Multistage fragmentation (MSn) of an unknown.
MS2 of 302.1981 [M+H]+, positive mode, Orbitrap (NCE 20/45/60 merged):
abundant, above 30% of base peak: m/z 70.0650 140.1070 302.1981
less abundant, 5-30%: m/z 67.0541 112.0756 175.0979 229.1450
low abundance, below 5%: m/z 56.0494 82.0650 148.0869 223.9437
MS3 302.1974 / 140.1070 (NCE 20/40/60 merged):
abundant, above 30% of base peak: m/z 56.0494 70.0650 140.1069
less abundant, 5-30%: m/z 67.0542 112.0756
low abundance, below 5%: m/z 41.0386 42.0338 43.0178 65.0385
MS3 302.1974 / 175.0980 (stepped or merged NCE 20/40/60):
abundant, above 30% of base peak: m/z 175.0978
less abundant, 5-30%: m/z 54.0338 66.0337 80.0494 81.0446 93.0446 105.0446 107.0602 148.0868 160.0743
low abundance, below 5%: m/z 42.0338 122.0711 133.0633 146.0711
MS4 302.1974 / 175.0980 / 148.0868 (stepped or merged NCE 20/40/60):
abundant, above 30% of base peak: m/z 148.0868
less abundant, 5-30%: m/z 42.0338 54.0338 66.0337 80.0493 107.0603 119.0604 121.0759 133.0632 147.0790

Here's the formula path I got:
C16H24N5O+, minus C8H10N4 gives C8H14NO+
C16H24N5O+, minus C7H13NO gives C9H11N4+, minus CHN gives C8H10N3+
Write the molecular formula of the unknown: C16H23N5O
2D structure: CC(=O)N(C)C1CCN(c2cc(C)nc3cc(C)nn23)CC1
